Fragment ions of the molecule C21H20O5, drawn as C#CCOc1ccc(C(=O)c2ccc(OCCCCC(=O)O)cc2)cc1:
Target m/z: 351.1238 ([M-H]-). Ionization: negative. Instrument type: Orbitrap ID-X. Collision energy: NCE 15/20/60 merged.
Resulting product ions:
|| ProductMz || Abundance ||
|| 251.069 || 1.00 ||
|| 212.046 || 0.43 ||
|| 211.038 || 0.35 ||
|| 183.044 || 0.17 ||
|| 184.051 || 0.13 ||
|| 131.049 || 0.09 ||
|| 158.036 || 0.05 ||
|| 156.057 || 0.04 ||
